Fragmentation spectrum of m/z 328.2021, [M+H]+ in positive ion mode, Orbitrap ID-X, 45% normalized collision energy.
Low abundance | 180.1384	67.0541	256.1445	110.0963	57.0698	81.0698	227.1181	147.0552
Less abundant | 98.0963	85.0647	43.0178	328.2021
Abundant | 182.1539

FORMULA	C19H25N3O2
GROUPS	tertiary amine, benzene ring, piperidine, pyrimidine
SMILES	O=c1c2ccccc2ncn1CC1CCN(CC2CCCO2)CC1
